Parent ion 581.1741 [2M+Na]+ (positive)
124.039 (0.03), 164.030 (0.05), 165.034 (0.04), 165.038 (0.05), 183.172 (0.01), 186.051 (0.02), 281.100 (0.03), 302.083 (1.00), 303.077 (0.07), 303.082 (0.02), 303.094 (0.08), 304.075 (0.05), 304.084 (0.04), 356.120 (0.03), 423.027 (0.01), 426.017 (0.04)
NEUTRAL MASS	279.0929
FORMULA	C14H17NO3S
FRAGMENTS	302.083 C14H17NNaO3S+, 164.030 C6H7NNaO3+, 124.039 C6H6NO2+
SMILES	O=C(O)C1CCN(C(=O)c2cc3c(s2)CCCC3)C1
INSTRUMENT	Bruker timsTOF Pro 2
COLLISION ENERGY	60 eV
CCS	235.7
